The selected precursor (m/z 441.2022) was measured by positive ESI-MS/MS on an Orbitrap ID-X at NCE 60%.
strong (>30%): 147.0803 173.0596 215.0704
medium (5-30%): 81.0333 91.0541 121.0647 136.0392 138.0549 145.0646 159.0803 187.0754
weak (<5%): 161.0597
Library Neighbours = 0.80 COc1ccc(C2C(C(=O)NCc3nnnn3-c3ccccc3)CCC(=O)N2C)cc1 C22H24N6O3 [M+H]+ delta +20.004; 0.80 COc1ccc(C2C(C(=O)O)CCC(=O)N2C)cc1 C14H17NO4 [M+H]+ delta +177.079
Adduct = [M+H]+
Neutral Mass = 440.1947
Candidate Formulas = C24H28N2O6 (+0.4 ppm), C24H34ClFO2S (-0.6 ppm), C18H33ClF4O5 (-0.8 ppm), C20H35F2O4PS (-2.8 ppm), C16H33Cl2F3N4O2 (+3.8 ppm); 84 CHNOPSFCl formulas within 5 ppm
Formula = C24H28N2O6
